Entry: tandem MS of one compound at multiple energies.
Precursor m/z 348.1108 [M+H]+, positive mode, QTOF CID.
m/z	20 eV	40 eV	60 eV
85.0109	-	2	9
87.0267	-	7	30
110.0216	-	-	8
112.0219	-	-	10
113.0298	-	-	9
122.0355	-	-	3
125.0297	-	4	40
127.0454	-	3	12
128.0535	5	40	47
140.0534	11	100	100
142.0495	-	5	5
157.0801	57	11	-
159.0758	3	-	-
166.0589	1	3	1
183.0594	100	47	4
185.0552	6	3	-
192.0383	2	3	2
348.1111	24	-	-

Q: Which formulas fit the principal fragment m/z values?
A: 183.0594 C8H11N2OS+; 112.0219 C5H6NS+
Q: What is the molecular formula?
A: C13H16F3N5OS
Q: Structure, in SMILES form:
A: c1c(NC(=O)NCCc2ncc(CC)s2)cnn1CC(F)(F)F
Q: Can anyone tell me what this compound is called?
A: 3-[2-(5-ethyl-1,3-thiazol-2-yl)ethyl]-1-[1-(2,2,2-trifluoroethyl)-1H-pyrazol-4-yl]urea
